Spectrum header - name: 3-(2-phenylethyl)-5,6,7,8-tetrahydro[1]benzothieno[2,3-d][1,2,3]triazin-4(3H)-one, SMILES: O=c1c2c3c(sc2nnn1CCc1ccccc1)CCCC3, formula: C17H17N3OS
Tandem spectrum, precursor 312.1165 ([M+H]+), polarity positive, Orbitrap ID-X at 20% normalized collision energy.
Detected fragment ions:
**Tall (30-100%)** 105.0694 [C8H9+] / 312.1163 [C17H18N3OS+]
**Medium (5-30%)** 109.0756 / 180.0473 / 266.0994
**Short (0-5%)** 204.0454 / 208.0536 [C9H10N3OS+]
